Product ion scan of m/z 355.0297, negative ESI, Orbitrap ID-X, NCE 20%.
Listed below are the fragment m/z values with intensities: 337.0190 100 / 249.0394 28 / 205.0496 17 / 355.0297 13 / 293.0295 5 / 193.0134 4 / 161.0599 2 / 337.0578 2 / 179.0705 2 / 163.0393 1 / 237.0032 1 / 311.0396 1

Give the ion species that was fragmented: [M-H]-
Give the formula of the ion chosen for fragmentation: C14H11O11-
Losses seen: H2O (water) to 337.0190
Best-fit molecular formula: C14H12O11
Give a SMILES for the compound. O=C(O)CC(C(=O)O)C1c2c(cc(O)c(O)c2O)C(=O)OC1C(=O)O
Annotated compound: (2R)-2-[(3S)-3-carboxy-5,6,7-trihydroxy-1-oxo-3,4-dihydro-1H-2-benzopyran-4-yl]butanedioic acid
